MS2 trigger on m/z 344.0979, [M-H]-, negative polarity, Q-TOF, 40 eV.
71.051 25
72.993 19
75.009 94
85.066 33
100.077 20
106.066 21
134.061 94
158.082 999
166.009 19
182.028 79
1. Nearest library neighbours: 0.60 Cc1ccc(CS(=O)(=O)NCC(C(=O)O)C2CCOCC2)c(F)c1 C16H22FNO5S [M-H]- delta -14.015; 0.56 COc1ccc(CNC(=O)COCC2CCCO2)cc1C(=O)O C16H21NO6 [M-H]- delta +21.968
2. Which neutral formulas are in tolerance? C9H20ClN5O7 (+0.1 ppm), C13H14F3N5O3 (+0.9 ppm), C15H18ClF2N3O2 (-1.1 ppm), C15H20FNO5S (+1.6 ppm), C16H22ClFNO2P (-2.6 ppm); 72 CHNOPSFCl formulas within 10 ppm
3. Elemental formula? C15H20FNO5S
4. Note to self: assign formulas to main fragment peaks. 182.028 C8H8NO2S-, 158.082 C7H12NO3-, 75.009 C2H3O3-
5. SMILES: O=S(=O)(Cc1ccc(C)cc1F)N1CCC(OCC(=O)O)CC1
